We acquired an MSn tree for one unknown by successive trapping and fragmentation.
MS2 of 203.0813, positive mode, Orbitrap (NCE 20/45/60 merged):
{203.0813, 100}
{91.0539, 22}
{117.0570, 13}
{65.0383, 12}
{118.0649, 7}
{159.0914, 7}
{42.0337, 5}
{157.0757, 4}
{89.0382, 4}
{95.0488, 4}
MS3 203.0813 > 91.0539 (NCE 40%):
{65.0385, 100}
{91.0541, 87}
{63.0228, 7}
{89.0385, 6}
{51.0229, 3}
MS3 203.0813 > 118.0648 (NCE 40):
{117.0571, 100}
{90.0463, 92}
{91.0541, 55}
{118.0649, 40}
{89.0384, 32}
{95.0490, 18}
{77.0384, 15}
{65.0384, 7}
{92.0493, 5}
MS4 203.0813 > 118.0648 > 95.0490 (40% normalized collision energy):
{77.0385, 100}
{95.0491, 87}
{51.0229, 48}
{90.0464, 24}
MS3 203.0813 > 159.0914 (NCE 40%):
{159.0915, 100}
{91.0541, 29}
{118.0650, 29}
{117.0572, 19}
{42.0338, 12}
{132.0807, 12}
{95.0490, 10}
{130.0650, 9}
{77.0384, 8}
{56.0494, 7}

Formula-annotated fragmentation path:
C11H11N2O2+ -(CO2)-> C10H11N2+
1. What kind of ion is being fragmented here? [M+H]+
2. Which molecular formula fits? C11H10N2O2
3. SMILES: c1(C)ccn(-c2cccc(C(=O)O)c2)n1
